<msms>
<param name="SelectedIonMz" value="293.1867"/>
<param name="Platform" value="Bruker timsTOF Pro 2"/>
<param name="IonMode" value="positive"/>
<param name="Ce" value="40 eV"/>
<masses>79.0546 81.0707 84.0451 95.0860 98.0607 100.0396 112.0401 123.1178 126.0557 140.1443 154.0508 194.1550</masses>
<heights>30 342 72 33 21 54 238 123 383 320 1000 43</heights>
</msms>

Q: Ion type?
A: [M+H]+
Q: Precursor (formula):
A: C16H25N2O3+
Q: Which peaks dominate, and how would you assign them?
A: 154.0508 C7H8NO3+; 140.1443 C9H18N+; 126.0557 C6H8NO2+; 112.0401 C5H6NO2+; 81.0707 C6H9+
Q: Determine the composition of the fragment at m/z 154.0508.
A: C7H8NO3+
Q: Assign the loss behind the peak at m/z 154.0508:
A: C9H17N
Q: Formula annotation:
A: C16H24N2O3
Q: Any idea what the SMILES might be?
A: O=C1CCC(=O)N1CCC(=O)N1CCCC1C1CCCC1
